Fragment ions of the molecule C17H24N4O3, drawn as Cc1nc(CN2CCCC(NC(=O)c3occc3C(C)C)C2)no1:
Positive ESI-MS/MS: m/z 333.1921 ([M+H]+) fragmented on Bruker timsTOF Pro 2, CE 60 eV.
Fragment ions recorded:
{137.0602, 24}
{119.0498, 7}
{109.0648, 11}
{109.0286, 16}
{96.0812, 100}
{95.0494, 4}
{94.0655, 8}
{91.0548, 16}
{84.0811, 5}
{82.0652, 4}
{81.0705, 12}
{81.0575, 9}
{80.0496, 10}
{79.0547, 15}
{77.0388, 9}
{68.0500, 10}
